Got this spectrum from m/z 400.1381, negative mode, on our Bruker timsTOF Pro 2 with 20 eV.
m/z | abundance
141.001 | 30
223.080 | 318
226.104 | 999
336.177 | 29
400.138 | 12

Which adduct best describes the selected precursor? [M-H]-. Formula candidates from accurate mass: C22H24FNO3S (-1.8 ppm), C12H28ClN7O2S2 (+4.8 ppm), C11H24ClN7O7 (+7.0 ppm), C15H29Cl2N3O5 (-7.6 ppm); 128 CHNOPSFCl formulas within 10 ppm. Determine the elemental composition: C22H24FNO3S. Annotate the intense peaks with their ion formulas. 226.104 C15H13FN-; 223.080 C12H15O2S-; 141.001 C6H5O2S-. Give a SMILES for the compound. C(=O)(NC1CC1c1cccc(F)c1)C1(S(=O)(=O)c2ccccc2)CCCCC1.
